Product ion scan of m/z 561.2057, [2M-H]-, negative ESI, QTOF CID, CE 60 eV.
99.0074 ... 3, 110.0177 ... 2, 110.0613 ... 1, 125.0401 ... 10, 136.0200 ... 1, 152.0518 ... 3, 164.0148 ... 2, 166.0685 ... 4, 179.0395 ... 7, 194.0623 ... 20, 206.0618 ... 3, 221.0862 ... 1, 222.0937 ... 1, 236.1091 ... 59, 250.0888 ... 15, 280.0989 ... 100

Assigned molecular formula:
C14H16FNO4
For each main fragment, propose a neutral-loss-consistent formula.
280.0989 C14H15FNO4-; 250.0888 C13H13FNO3-; 236.1091 C13H15FNO2-; 194.0623 C10H9FNO2-
Annotation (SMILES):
COc1ccc(C(C)N2CC(C(=O)O)CC2=O)cc1F
